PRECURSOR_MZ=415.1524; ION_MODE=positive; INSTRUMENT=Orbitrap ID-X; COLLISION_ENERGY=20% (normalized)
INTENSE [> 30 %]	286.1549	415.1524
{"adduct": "[M+H]+", "neutral_mass": "414.1459", "candidate_formulas": "C21H23ClN4O3 (-1.8 ppm), C24H24F2O2S (-3.3 ppm), C26H22O5 (-3.9 ppm); 87 CHNOPSFCl formulas within 5 ppm", "formula": "C21H23ClN4O3", "fragments": "286.1549 C16H20N3O2+", "groups": "methoxy; benzene ring; pyridine; piperidine; pyrimidine; aryl chloride", "smiles": "COc1cc2ncnc(N3CCC(COc4ccncc4Cl)CC3)c2cc1OC", "name": "4-(4-{[(3-chloropyridin-4-yl)oxy]methyl}piperidin-1-yl)-6,7-dimethoxyquinazoline"}
